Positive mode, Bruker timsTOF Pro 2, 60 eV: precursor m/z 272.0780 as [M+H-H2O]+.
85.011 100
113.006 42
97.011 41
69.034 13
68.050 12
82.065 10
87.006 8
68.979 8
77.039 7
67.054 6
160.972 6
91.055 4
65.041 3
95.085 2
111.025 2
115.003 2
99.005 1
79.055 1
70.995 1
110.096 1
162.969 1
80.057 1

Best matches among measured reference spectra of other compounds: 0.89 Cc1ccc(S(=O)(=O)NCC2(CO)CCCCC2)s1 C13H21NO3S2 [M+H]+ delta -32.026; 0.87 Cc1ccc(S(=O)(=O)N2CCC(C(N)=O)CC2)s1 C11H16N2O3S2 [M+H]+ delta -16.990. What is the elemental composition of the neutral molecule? C12H19NO3S2. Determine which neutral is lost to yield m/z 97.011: C7H13NO2S. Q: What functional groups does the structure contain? alcohol, sulfonamide, thiophene. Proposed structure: Cc1ccc(S(=O)(=O)NCC2CCCCC2O)s1.
